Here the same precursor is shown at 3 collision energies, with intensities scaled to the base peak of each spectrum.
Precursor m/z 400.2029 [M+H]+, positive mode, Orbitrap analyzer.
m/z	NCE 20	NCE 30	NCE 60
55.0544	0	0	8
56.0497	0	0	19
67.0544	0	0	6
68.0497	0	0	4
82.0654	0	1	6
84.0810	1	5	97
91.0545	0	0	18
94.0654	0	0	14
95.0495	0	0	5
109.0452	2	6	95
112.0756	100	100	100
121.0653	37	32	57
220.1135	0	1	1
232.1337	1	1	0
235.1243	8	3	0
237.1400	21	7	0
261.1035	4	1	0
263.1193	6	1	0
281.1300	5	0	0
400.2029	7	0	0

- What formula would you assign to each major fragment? 237.1400 C13H18FN2O+, 121.0653 C8H9O+, 112.0756 C6H10NO+, 109.0452 C7H6F+, 94.0654 C6H8N+, 91.0545 C7H7+, 84.0810 C5H10N+, 56.0497 C3H6N+
- Formula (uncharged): C22H26FN3O3
- What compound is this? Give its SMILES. COc1cccc(CNC(=O)N2CCC(C(=O)NCc3ccc(F)cc3)CC2)c1
